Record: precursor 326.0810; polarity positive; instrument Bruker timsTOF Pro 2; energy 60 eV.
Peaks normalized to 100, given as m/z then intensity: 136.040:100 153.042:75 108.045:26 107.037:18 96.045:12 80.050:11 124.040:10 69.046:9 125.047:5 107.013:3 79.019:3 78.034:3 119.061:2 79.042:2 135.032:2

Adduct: [M+H]+
Formula: C13H15N3O5S
Name: 3-(1H-imidazole-2-sulfonamido)-4-propoxybenzoic acid
Smiles: CCCOc1ccc(C(=O)O)cc1NS(=O)(=O)c1ncc[nH]1
